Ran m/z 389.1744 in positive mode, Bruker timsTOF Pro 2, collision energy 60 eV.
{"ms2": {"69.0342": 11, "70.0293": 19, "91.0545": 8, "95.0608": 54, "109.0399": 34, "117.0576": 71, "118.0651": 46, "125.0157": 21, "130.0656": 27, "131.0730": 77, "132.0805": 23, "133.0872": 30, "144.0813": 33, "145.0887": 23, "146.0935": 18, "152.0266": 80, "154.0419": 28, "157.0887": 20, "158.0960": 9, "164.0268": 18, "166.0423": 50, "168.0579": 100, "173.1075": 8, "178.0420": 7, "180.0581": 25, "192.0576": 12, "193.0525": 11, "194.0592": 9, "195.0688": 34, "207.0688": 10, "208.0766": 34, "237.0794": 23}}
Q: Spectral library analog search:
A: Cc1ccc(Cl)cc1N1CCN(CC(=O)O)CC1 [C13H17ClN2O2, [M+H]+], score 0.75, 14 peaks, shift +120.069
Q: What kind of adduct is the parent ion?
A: [M+H]+
Q: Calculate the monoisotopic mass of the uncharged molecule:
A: 388.1666
Q: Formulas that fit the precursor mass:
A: C20H25ClN4O2 (+1.3 ppm), C15H30FO8P (+2.3 ppm), C13H30ClFN6S2 (+6.5 ppm), C15H23ClF2N8 (-8.0 ppm); 106 CHNOPSFCl formulas within 10 ppm
Q: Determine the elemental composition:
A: C20H25ClN4O2
Q: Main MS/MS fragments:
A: 168.0579 C9H11ClN+, 166.0423 C9H9ClN+, 152.0266 C8H7ClN+, 131.0730 C9H9N+, 118.0651 C8H8N+, 117.0576 C8H7N+, 109.0399 C5H5N2O+, 95.0608 C5H7N2+
Q: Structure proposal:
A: O=C(C1CCOC1c1cnn(C)c1)N1CCN(c2cc(Cl)ccc2C)CC1
